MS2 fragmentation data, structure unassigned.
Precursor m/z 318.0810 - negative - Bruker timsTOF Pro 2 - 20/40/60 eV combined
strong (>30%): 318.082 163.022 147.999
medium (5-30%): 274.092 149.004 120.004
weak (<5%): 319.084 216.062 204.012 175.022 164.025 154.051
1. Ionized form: [M-H]-
2. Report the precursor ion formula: C16H16NO4S-
3. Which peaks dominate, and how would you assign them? 274.092 C15H16NO2S-; 163.022 C9H7OS-; 147.999 C8H4OS-; 120.004 C7H4S-
4. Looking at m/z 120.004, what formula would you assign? C7H4S-
5. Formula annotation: C16H17NO4S
6. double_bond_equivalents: 9
7. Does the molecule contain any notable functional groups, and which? carboxylic acid; amide; methoxy; benzene ring; thiophene
8. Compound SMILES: COc1ccc2cc(C(=O)NC(CC3CC3)C(=O)O)sc2c1
9. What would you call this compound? 3-cyclopropyl-2-[(6-methoxy-1-benzothiophen-2-yl)formamido]propanoic acid
